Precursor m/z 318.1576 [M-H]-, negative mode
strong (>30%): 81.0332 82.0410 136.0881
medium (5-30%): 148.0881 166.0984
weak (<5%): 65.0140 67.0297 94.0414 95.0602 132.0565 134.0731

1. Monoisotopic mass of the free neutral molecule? 319.1644
2. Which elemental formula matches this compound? C15H21N5O3
3. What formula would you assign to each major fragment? 166.0984 C8H12N3O-; 148.0881 C8H10N3-; 136.0881 C7H10N3-; 132.0565 C7H6N3-; 94.0414 C4H4N3-; 82.0410 C3H4N3-; 81.0332 C5H5O-; 65.0140 C3HN2-
4. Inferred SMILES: o1nc(C)c(CNC(=O)Nc2ccnn2CC2CCOC2)c1C
5. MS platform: Bruker timsTOF Pro 2
6. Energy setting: 40 eV
7. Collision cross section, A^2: 179.7
